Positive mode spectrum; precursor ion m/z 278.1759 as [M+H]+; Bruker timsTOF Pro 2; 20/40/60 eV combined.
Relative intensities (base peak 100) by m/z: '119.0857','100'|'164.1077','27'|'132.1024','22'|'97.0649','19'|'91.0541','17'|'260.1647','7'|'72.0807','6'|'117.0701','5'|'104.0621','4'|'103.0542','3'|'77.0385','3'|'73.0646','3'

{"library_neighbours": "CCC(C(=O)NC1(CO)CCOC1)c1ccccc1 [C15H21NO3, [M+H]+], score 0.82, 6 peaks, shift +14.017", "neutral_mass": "277.1678", "formula": "C16H23NO3", "diagnostic_ions": "91.0541 = benzyl/tropylium, 77.0385 = phenyl", "smiles": "CCC(C)(CC(=O)O)NC(=O)Cc1cc(C)ccc1C"}
